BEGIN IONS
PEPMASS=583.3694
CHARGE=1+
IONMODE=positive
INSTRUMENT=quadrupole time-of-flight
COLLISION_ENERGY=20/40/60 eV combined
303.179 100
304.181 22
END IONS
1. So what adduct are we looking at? [2M+Na]+
2. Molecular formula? C14H24N4O2
